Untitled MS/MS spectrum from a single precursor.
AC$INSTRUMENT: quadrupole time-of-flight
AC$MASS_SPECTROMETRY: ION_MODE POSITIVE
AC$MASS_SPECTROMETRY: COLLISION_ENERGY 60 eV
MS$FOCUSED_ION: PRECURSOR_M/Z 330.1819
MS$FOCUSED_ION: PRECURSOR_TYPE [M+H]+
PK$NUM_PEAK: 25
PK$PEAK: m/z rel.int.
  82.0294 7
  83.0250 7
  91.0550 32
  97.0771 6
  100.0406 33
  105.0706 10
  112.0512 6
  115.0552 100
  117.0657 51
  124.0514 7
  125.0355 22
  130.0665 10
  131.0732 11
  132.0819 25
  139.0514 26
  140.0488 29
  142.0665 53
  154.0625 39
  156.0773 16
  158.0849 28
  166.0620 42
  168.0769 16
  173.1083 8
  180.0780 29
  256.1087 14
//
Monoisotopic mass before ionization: 329.1739
Interpreted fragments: 180.0780 C8H10N3O2+; 166.0620 C7H8N3O2+; 154.0625 C6H8N3O2+; 142.0665 C10H8N+; 139.0514 C6H7N2O2+; 132.0819 C9H10N+; 115.0552 C9H7+; 91.0550 C7H7+
What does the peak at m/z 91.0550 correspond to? C7H7+
Which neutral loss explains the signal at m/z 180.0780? C10H14O
Which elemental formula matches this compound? C18H23N3O3
Unsaturation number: 9
Resolved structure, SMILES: COc1cc(OC)nc(N2CC(c3ccccc3C)OCC2C)n1
